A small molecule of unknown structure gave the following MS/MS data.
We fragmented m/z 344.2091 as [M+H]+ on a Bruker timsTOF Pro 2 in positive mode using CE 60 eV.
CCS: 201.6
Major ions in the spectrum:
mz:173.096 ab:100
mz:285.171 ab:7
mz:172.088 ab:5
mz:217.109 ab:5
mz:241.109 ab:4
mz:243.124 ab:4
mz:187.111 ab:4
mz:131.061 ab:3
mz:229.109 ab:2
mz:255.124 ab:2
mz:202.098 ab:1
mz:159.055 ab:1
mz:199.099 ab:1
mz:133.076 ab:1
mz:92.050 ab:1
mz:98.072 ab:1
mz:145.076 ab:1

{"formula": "C18H25N5O2", "name": "2-{[4-(3,5-dimethyl-1H-1,2,4-triazol-1-yl)phenyl]formamido}-N,4-dimethylpentanamide", "smiles": "CNC(=O)C(CC(C)C)NC(=O)c1ccc(-n2nc(C)nc2C)cc1"}
